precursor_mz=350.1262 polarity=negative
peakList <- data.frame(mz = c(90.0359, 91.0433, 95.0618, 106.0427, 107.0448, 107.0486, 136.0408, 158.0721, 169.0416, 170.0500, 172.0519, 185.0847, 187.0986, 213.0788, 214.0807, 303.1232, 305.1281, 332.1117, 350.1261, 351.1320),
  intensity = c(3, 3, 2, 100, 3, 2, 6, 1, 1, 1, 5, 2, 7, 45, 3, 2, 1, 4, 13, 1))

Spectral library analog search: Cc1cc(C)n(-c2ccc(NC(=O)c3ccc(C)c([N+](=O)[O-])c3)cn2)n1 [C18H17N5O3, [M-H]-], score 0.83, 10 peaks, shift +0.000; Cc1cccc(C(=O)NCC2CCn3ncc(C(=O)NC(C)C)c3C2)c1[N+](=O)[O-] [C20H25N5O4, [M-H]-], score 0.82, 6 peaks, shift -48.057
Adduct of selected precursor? [M-H]-
Exact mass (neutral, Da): 351.1331
Candidate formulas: C11H22F4N3O3P (0.0 ppm), C18H17N5O3 (+1.0 ppm), C16H19F2N5S (+1.6 ppm), C10H18FN7O6 (+9.2 ppm); 66 CHNOPSFCl formulas within 10 ppm
So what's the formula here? C18H17N5O3
MS2 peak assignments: 213.0788 C11H9N4O-; 187.0986 C10H11N4-; 136.0408 C7H6NO2-; 90.0359 C6H4N-
List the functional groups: amide; nitro; benzene ring; pyridine; pyrazole
Q: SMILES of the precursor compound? Cc1cc(C)n(-c2ccc(NC(=O)c3cccc([N+](=O)[O-])c3C)cn2)n1
MS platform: Bruker timsTOF Pro 2
CE: 40 eV
CCS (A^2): 191.9
